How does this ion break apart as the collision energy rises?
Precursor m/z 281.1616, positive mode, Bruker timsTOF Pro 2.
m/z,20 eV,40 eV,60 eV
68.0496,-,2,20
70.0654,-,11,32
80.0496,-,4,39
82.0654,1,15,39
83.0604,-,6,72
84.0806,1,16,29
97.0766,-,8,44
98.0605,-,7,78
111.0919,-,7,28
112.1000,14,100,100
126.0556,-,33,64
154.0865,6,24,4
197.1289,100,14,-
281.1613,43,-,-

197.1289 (C10H17N2O2+) dominates at low energy and 112.1000 (C6H12N2+) at high energy.
1. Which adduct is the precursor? [M+H]+
2. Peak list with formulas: 197.1289 C10H17N2O2+, 154.0865 C8H12NO2+, 126.0556 C6H8NO2+, 112.1000 C6H12N2+, 111.0919 C6H11N2+, 98.0605 C5H8NO+, 97.0766 C5H9N2+, 84.0806 C5H10N+
3. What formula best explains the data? C13H20N4O3
4. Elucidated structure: Cc1nc(CN2CCCN(C3CCOC3=O)CC2)no1
